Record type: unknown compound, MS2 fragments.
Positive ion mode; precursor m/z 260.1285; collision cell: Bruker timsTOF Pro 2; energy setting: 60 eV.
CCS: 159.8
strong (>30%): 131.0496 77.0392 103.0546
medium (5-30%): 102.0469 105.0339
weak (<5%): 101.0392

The [M+H]+ assignment implies a neutral mass of 260.1285 - 1.0073 = 259.1212 Da.
With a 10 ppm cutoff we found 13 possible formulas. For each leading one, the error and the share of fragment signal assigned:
C6H19FN5O3P +1.0 ppm, 63%
C15H17NO3 +1.5 ppm, 100%
C8H14FN7O2 +7.4 ppm, 100%
Rather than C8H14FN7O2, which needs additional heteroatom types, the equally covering C15H17NO3 is selected (+1.5 ppm, RDBE 8).
Fragments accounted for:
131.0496 C9H7O+, loss of C6H11NO2
103.0546 C8H7+, loss of C7H11NO3
102.0469 C8H6+, loss of C7H12NO3
77.0392 C6H5+, loss of C9H13NO3; phenyl
Proposed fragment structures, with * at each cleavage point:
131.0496 *Cc1cc2ccccc2o1
These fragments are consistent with 3-({[(1-benzofuran-2-yl)methyl](methyl)amino}methyl)oxolan-2-one, C15H17NO3 (CN(Cc1cc2ccccc2o1)CC1CCOC1=O).
